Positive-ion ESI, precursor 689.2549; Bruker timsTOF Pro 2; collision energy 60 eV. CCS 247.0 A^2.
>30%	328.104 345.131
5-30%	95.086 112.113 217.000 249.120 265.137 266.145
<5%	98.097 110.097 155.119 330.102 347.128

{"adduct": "[2M+H]+", "neutral_mass": "344.1228", "formula": "C15H24N2O3S2", "smiles": "Cc1sc(C(=O)N2CCCC(C)C2CN)cc1CS(C)(=O)=O"}
